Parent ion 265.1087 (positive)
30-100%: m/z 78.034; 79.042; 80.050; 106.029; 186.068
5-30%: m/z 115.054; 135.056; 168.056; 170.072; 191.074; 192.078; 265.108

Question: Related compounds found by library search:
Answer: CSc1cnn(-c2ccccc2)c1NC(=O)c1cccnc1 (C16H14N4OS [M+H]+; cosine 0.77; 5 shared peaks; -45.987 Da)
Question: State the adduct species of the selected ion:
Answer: [M+H]+
Question: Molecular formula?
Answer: C15H12N4O
Question: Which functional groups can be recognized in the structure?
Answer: amide, benzene ring, pyridine, pyrazole
Question: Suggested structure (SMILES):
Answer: O=C(Nc1c[nH]nc1-c1ccccc1)c1cccnc1
Question: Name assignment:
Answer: N-(3-phenyl-1H-pyrazol-4-yl)pyridine-3-carboxamide
Question: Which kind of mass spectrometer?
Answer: Bruker timsTOF Pro 2
Question: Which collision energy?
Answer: 40 eV
Question: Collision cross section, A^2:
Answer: 159.4
